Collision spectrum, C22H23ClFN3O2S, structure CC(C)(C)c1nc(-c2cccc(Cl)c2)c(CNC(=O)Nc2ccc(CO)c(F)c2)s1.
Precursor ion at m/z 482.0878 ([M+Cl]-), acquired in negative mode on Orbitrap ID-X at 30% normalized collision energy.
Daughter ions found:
+++ [> 30 %]: m/z 140.0514 [C7H7FNO-], 221.9780
++ [5–30 %]: m/z 269.0448, 270.0482, 305.0515, 446.1112 [C22H22ClFN3O2S-]
+ [≤ 5 %]: m/z 113.0241, 250.0464 [C13H13ClNS-]
